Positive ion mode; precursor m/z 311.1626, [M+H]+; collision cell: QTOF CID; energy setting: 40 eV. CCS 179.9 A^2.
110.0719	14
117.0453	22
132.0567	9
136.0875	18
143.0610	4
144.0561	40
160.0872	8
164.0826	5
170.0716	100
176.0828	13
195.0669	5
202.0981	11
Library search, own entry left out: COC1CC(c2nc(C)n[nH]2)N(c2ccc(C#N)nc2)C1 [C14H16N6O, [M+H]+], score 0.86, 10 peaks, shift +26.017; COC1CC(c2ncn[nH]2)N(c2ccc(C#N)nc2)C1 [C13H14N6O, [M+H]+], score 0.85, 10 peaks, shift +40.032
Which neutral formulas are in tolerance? C12H26N2O5S (-3.0 ppm), C16H18N6O (+3.6 ppm), C16H26N2S2 (+5.1 ppm); 31 CHNOPSFCl formulas within 10 ppm
Suggest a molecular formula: C16H18N6O
What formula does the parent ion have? C16H19N6O+
Q: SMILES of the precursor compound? COC1CC(c2nc(C3CC3)n[nH]2)N(c2ccc(C#N)nc2)C1
